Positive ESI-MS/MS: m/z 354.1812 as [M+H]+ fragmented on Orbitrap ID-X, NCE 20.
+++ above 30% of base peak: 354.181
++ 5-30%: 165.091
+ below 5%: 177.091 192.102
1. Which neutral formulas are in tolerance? C20H23N3O3 (-0.1 ppm), C18H25F2N3S (+0.6 ppm), C12H25ClFN7O2 (-0.9 ppm), C15H26F3N3OS (-2.7 ppm), C14H29Cl2N5O (-2.8 ppm); 23 CHNOPSFCl formulas within 5 ppm
2. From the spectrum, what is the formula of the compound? C20H23N3O3
3. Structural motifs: amide, methoxy, benzene ring
4. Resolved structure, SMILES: COc1cc2c(cc1OC)CN(C(=O)c1cc3c(nn1)CCCC3)CC2
